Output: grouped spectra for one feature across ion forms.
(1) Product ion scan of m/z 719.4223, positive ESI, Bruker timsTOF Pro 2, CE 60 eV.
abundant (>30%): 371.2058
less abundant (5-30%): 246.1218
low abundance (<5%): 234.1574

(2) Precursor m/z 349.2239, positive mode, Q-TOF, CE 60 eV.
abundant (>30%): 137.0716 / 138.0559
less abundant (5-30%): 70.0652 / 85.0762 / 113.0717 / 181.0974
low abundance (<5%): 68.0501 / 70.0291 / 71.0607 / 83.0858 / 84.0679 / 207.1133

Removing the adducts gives 348.2165 from 719.4223 as [2M+Na]+; 348.2166 from 349.2239 as [M+H]+.
Q: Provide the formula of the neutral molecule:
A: C18H28N4O3
Q: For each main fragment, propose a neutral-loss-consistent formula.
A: from the [M+H]+ precursor, 181.0974 C9H13N2O2+, 138.0559 C7H8NO2+, 137.0716 C7H9N2O+, 113.0717 C5H9N2O+, 85.0762 C4H9N2+
Q: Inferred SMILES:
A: CC(C)c1cc(C(=O)N2CCN(C(=O)NC3CCCCC3)CC2)no1
